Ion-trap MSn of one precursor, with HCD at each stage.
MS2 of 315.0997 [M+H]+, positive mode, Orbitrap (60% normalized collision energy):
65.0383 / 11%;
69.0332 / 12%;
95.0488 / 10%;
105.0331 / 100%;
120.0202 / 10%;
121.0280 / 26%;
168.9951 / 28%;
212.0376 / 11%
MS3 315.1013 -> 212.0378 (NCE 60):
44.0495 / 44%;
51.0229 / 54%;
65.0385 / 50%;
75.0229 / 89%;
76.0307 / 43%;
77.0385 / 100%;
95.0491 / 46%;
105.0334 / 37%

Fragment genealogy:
C13H19N2O5S+ -(C4H9NO2)-> C9H10NO3S+
1. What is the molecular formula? C13H18N2O5S
2. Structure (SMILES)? CC(CNC(=O)c1cccc(S(=O)(=O)N(C)C)c1)C(=O)O
